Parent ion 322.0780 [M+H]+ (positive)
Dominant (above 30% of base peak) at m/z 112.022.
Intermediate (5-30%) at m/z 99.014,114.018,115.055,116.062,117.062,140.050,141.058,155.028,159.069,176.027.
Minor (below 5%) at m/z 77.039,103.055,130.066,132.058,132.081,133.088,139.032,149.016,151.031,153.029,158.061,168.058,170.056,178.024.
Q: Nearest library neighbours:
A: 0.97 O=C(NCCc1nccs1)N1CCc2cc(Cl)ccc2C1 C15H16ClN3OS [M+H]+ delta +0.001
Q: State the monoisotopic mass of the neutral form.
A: 321.0703
Q: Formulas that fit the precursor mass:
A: C8H15F4N5S2 (+0.7 ppm), C15H16ClN3OS (+1.4 ppm), C9H17F2NO7S (+4.2 ppm), C7H12ClF4N7O (-6.5 ppm); 72 CHNOPSFCl formulas within 10 ppm
Q: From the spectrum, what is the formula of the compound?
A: C15H16ClN3OS
Q: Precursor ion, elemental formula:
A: C15H17ClN3OS+
Q: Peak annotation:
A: 176.027 C10H7ClN+, 155.028 C6H7N2OS+, 116.062 C9H8+, 115.055 C9H7+, 112.022 C5H6NS+
Q: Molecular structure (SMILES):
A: O=C(NCCc1nccs1)N1CCc2c(Cl)cccc2C1
Q: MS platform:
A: Bruker timsTOF Pro 2
Q: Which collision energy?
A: 60 eV
Q: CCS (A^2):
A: 175.1
